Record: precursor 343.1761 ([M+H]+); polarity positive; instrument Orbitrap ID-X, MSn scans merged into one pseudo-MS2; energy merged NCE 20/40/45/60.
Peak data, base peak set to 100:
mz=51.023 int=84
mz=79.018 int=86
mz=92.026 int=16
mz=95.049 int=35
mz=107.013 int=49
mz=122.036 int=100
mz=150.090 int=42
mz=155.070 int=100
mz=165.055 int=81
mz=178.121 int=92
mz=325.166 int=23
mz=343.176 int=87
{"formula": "C18H22N4O3", "smiles": "COc1cc(OC)cc(C(=O)NCc2ccnc(N3CCCC3)n2)c1"}
